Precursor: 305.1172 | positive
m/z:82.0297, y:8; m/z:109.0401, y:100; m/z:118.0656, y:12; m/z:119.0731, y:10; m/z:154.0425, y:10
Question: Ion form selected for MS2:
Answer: [M+H]+
Question: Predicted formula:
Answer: C15H17ClN4O
Question: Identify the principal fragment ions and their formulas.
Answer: 154.0425 C8H9ClN+, 119.0731 C8H9N+, 118.0656 C8H8N+, 109.0401 C5H5N2O+, 82.0297 C4H4NO+
Question: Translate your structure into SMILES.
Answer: Cc1[nH]ncc1C(=O)N1CCN(c2cccc(Cl)c2)CC1
Question: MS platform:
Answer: Bruker timsTOF Pro 2
Question: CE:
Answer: 60 eV
Question: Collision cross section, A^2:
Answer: 175.9
